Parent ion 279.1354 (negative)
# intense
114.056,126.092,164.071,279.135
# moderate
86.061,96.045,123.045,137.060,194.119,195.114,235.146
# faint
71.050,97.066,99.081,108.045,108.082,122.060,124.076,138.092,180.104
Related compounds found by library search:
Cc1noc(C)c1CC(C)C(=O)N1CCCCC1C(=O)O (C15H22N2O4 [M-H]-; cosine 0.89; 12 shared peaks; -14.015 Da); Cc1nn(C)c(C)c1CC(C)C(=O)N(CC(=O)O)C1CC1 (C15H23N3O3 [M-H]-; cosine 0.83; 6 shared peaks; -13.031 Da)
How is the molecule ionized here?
[M-H]-
What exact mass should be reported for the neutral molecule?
280.1423
What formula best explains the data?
C14H20N2O4
What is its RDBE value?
6
Functional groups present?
carboxylic acid; amide
What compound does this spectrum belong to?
2-{N-cyclopropyl-2-[(3,5-dimethyl-1,2-oxazol-4-yl)methyl]propanamido}acetic acid
Connectivity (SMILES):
Cc1noc(C)c1CC(C)C(=O)N(CC(=O)O)C1CC1
Which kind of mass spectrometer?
Bruker timsTOF Pro 2
Collision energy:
stepped 20/40/60 eV
CCS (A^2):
165.8
